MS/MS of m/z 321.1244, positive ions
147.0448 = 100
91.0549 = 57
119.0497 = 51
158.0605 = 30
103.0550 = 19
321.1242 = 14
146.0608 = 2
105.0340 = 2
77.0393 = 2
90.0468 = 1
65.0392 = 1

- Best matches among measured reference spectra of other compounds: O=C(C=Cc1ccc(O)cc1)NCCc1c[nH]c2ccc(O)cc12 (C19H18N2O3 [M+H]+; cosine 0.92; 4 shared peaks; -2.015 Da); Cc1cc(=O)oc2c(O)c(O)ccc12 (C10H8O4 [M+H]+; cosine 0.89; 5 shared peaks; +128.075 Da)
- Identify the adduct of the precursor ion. [M+H]+
- Neutral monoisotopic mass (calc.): 320.1161
- Top-ranked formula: C19H16N2O3
- Fragment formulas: 158.0605 C10H8NO+; 147.0448 C9H7O2+; 119.0497 C8H7O+; 103.0550 C8H7+; 91.0549 C7H7+
- Give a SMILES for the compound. O=C(NCc1ncc(-c2ccccc2)o1)c1ccc2c(c1)COC2
- Instrument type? Bruker timsTOF Pro 2
- CE: 20/40/60 eV combined
- Collision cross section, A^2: 184.6
